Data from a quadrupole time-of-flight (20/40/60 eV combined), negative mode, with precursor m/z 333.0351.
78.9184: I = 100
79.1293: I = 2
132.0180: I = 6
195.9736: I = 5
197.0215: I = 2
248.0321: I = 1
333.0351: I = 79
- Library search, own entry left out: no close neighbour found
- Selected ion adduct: [M-H]-
- Monoisotopic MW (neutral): 334.0429
- Neutral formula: C14H15BrN4O
- Is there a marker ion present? 78.9184 = bromide
- Annotated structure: c1ccnn1CCNC(=O)c1cc(Br)cnc1C1CC1
